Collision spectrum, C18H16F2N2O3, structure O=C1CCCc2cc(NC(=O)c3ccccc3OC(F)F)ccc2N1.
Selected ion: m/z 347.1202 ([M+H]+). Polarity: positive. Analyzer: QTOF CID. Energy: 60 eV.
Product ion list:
95.030  100 C6H4F+
123.026  84
121.029  70 C7H5O2+
115.055  35
171.026  31 C8H5F2O2+
169.077  30
142.066  29 C7H9FNO+
143.073  28 C10H9N+
93.034  19 C6H5O+
117.058  15 C8H7N+
131.073  14 C9H9N+
75.024  14
116.053  13
130.066  12
131.061  12
132.081  11 C9H10N+
210.080  8
160.077  7
74.016  6
185.071  6 C11H9N2O+
